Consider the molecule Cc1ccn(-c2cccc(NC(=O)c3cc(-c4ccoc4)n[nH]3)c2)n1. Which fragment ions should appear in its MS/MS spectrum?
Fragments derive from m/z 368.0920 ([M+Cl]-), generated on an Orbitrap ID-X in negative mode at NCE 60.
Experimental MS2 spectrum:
(40.0188,4); (41.9981,18) [CNO-]; (50.0032,2) [C3N-]; (64.0188,12) [C4H2N-]; (65.0140,15) [C3HN2-]
(65.9980,3); (68.0136,3); (92.0137,100); (105.0453,17) [C6H5N2-]; (106.0294,2)
(133.0402,53) [C7H5N2O-]; (155.0609,5) [C10H7N2-]; (157.0401,13); (172.0874,2) [C10H10N3-]; (196.0874,9)
(248.0824,3)
